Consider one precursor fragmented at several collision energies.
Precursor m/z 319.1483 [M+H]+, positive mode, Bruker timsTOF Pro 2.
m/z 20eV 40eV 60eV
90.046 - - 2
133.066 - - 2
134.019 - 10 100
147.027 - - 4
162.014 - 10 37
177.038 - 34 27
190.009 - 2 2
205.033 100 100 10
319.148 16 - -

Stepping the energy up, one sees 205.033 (C11H9O2S+) lose its lead to 134.019 (C8H6S+).
1. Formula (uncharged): C17H22N2O2S
2. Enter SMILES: COc1ccc2sc(C(=O)N3CCC(CN)CC3)c(C)c2c1
